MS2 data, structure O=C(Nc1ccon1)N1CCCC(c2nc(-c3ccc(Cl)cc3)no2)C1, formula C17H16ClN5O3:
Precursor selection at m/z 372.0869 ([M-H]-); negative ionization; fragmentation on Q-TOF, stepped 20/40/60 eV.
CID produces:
372.0867 100
289.0540 8
288.0540 10
288.0487 11
233.0513 11
152.0465 17
126.0302 34
83.0239 91
CCS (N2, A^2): 206.8
